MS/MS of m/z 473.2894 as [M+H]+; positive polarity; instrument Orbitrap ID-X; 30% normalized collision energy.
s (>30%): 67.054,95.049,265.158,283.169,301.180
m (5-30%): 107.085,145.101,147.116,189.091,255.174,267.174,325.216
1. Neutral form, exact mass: 472.2825
2. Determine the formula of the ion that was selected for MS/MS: C28H41O6+
3. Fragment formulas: 283.169 C19H23O2+, 95.049 C6H7O+, 67.054 C5H7+
4. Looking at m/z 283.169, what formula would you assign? C19H23O2+
5. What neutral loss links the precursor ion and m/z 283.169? C9H18O4
6. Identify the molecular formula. C28H40O6
7. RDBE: 9
8. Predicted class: Lipids and lipid-like molecules / Steroids and steroid derivatives
9. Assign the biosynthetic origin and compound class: Terpenoids; Steroids; Ergostane steroids
10. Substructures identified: lactone; ketone; alcohol; epoxide; steroid-type tetracycle
11. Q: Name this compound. Dihydrowithaferin A
12. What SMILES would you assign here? CC1=C(CO)C(=O)OC(C(C)C2CCC3C4CC5OC56C(O)CCC(=O)C6(C)C4CCC23C)C1
